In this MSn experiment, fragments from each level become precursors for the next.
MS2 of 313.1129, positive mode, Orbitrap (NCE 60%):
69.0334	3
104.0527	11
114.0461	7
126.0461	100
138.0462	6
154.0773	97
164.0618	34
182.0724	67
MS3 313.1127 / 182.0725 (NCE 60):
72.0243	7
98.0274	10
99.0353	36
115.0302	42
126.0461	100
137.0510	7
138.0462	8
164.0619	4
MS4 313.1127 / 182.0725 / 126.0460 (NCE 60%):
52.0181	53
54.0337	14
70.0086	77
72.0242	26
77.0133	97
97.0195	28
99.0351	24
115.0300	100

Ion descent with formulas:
C13H18FN4O2S+, minus C5H9NOS gives C8H9FN3O+, minus C3H4O gives C5H5FN3+
{"adduct": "[M+H]+", "formula": "C13H17FN4O2S", "smiles": "N1(c2ncc(F)cn2)CCOC(C(=O)N2CCSCC2)C1"}
